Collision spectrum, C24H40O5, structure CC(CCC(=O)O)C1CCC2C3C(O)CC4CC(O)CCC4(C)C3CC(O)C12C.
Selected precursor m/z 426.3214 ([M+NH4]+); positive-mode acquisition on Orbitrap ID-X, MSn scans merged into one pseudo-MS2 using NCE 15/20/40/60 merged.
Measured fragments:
95.0854=28 C7H11+|105.0697=29 C8H9+|107.0854=30 C8H11+|119.0855=30 C9H11+|145.1011=37 C11H13+|159.1168=32 C12H15+|355.2631=100 C24H35O2+|373.2743=69 C24H37O3+
